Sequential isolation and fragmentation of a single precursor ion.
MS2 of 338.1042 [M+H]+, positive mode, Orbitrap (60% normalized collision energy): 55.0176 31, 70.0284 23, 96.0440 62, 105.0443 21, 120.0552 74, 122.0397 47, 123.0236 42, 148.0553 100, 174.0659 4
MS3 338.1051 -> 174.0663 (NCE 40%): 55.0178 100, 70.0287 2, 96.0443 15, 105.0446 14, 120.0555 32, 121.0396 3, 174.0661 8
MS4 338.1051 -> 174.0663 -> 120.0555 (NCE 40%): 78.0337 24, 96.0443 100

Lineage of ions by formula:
C17H13FN5O2+ -(C8H5FN2O)-> C9H8N3O+ -(C3H2O)-> C6H6N3+
- Formula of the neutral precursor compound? C17H12FN5O2
- Proposed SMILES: c1(-c2ccccn2)noc(CCc2nnc(-c3ccccc3F)o2)n1
